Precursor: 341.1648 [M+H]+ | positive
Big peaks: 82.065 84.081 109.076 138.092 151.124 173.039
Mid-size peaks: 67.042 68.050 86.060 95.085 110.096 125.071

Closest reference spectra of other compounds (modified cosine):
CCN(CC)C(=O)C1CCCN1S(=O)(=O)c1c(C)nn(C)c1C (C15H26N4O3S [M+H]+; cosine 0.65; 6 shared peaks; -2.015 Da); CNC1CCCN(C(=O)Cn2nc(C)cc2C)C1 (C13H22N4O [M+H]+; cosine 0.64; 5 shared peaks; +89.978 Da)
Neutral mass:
340.1569
Q: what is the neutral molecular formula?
C15H24N4O3S
Assign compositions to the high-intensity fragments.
151.124 C9H15N2+; 138.092 C8H12NO+; 125.071 C6H9N2O+; 109.076 C6H9N2+; 86.060 C4H8NO+; 84.081 C5H10N+; 82.065 C5H8N+; 68.050 C4H6N+
Marker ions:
84.081 = tetrahydropyridinium (piperidine type)
Deduced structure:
Cc1nn(C)c(C)c1S(=O)(=O)N1CCCC(N2CCCC2=O)C1
Library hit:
1-{1-[(1,3,5-trimethyl-1H-pyrazol-4-yl)sulfonyl]piperidin-3-yl}pyrrolidin-2-one
Instrument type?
Bruker timsTOF Pro 2
Which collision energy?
60 eV
Collision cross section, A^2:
173.2
